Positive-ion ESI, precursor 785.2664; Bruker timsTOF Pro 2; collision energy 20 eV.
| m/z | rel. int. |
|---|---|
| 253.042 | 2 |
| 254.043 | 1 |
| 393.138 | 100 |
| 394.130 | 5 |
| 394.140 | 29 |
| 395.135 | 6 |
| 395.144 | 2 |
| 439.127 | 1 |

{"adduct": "[2M+H]+", "formula": "C21H20N4O2S", "rdbe": "14"}
